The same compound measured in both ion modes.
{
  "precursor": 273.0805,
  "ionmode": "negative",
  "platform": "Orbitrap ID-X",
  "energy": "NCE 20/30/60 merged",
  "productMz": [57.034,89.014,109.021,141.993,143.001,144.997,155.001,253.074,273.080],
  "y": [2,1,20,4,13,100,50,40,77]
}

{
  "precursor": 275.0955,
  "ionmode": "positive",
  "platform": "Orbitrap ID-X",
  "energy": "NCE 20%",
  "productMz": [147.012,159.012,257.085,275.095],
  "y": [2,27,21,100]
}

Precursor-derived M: 274.0878 from 273.0805 as [M-H]-, 274.0882 from 275.0955 as [M+H]+.
Question: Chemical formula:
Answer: C12H16ClFN2O2
Question: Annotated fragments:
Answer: from the [M-H]- precursor, 253.074 C12H14ClN2O2-, 144.997 C5H3ClFN2-, 109.021 C5H2FN2-
Question: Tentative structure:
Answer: OC1(CCNc2c(F)cncc2Cl)CCOCC1
